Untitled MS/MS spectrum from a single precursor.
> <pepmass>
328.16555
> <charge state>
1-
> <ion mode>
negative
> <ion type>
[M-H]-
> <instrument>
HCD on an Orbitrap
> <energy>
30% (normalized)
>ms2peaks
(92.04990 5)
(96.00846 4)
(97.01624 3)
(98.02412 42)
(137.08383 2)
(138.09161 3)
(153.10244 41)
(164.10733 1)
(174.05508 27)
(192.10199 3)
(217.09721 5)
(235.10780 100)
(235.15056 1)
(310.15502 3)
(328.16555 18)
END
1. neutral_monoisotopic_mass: 329.1739
2. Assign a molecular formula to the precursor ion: C18H22N3O3-
3. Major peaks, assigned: 235.10780 C12H15N2O3-, 153.10244 C8H13N2O-, 98.02412 C4H4NO2-
4. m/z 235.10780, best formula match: C12H15N2O3-
5. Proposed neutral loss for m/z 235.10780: C6H7N
6. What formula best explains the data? C18H23N3O3
7. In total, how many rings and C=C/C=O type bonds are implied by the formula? 9
8. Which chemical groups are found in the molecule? amide; ketone; benzene ring
9. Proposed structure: CC1(C)CC(=O)CC(=NNC(=O)CCC(=O)Nc2ccccc2)C1
